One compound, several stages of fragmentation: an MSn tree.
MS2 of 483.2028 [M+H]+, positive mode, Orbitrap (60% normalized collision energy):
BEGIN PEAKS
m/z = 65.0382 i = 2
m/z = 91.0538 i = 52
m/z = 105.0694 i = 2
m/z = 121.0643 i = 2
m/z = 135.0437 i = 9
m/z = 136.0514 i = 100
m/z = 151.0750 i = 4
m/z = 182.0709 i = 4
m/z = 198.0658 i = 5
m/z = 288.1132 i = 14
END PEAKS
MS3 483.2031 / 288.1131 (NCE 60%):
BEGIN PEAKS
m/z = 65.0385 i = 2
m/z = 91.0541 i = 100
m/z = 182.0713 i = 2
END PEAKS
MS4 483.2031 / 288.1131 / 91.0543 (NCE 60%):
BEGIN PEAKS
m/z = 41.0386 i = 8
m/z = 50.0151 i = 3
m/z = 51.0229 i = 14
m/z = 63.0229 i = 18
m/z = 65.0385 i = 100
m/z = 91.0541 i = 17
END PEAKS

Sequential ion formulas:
C28H27N4O4+, minus C10H13NO3 gives C18H14N3O+, minus C11H7N3O gives C7H7+
Formula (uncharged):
C28H26N4O4
Give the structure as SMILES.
COc1cccc(CNC(=O)Cn2c3ccccc3c3ncn(Cc4ccccc4)c(=O)c32)c1OC
